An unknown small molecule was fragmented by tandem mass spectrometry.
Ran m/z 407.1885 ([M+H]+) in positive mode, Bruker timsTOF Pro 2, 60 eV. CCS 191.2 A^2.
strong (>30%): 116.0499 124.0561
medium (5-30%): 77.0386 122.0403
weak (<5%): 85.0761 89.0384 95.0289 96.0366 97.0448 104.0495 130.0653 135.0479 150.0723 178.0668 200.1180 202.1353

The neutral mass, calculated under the [M+H]+ assumption, is 407.1885 - 1.0073 = 406.1812 Da.
Mass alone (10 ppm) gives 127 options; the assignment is C23H23FN4O2, error +1.8 ppm, RDBE 14.
So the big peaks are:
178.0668 C10H9FNO+, loss of C13H15N3O
150.0723 C9H9FN+, loss of C14H15N3O2
124.0561 C7H7FN+, loss of C16H17N3O2
122.0403 C7H5FN+, loss of C16H19N3O2
116.0499 C8H6N+, loss of C15H18FN3O2
89.0384 C7H5+, loss of C16H19FN4O2
77.0386 C6H5+, loss of C17H19FN4O2; phenyl
Matched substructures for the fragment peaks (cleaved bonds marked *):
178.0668 *C1CC(=O)N(c2ccccc2F)C1
124.0561 *CN(*)c1ccccc1F
122.0403 *CN(*)c1ccccc1F
116.0499 *Cc1ccc(C#N)cc1
In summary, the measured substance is N#Cc1ccc(CN2CCN(C(=O)C3CC(=O)N(c4ccccc4F)C3)CC2)cc1, of composition C23H23FN4O2.
